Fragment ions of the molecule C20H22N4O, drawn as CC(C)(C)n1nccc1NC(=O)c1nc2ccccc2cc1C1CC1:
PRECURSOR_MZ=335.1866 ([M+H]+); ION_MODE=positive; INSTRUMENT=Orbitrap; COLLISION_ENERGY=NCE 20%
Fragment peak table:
279.1241 : 100 [C16H15N4O+]
261.1130 : 3 [C16H13N4+]
214.0862 : 33
196.0756 : 6 [C13H10NO+]
186.0912 : 17
168.0807 : 17 [C12H10N+]
99.0801 : 3
